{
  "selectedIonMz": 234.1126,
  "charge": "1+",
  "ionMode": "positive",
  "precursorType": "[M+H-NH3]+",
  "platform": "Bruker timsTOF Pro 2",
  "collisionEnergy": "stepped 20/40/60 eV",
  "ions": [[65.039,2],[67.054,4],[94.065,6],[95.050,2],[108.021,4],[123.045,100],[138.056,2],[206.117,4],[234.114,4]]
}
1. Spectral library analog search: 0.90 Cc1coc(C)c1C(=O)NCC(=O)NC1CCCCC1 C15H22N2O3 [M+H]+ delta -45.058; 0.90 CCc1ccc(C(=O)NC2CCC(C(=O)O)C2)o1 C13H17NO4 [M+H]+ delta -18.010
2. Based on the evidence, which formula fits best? C13H18N2O3
3. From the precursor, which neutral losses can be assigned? CO (carbon monoxide) to 206.117
4. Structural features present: amide, piperidine, furan
5. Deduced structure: CCc1ccc(C(=O)N2CCCC(C(N)=O)C2)o1
